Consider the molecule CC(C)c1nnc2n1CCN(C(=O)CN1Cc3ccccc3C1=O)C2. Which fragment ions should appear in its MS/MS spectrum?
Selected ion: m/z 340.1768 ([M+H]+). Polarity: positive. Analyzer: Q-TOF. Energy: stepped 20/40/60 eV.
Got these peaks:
146.0605 (100, C9H8NO+), 340.1774 (78, C18H22N5O2+), 167.1296 (19, C8H15N4+), 91.0544 (18, C7H7+), 119.0494 (6, C8H7O+), 179.1293 (5, C9H15N4+), 118.0654 (3, C8H8N+), 124.0871 (3, C6H10N3+), 294.1715 (2, C17H20N5+), 322.1665 (2, C18H20N5O+), 166.1218 (2), 174.0553 (2, C10H8NO2+)
CCS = 177.0
